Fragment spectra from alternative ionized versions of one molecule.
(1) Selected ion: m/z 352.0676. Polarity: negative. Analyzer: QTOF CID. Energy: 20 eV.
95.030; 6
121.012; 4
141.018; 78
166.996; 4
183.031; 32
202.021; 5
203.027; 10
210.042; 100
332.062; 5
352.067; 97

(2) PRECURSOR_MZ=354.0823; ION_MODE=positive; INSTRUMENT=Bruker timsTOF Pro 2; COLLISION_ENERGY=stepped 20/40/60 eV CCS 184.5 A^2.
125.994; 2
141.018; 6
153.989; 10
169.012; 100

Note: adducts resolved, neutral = 353.0749 from 352.0676 as [M-H]-, 353.0750 from 354.0823 as [M+H]+.
State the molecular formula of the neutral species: C17H12FN5OS. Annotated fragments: from the [M+H]+ precursor, 169.012 C8H6FOS+, 141.018 C7H6FS+. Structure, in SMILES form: CSc1cccc(F)c1C(=O)Nc1cnn(-c2ncccc2C#N)c1.
